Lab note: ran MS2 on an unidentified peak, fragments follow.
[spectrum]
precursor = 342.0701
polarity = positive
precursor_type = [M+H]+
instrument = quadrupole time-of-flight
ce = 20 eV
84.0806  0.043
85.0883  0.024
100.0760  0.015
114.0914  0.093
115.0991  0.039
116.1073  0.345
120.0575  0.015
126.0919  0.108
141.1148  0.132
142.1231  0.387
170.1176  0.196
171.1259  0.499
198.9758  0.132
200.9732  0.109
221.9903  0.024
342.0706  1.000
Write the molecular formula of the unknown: C15H20BrNO3. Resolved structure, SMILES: COCC1CCN(C(=O)C(C)Oc2cccc(Br)c2)C1.
